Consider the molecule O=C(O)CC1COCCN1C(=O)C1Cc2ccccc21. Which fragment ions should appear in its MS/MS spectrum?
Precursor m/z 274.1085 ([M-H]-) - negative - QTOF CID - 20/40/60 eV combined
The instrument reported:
Major:
144.0669	274.1084
Moderate:
172.0770	230.1191	256.0978
Minor:
83.0136	130.0425	131.0499
CCS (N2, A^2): 169.2
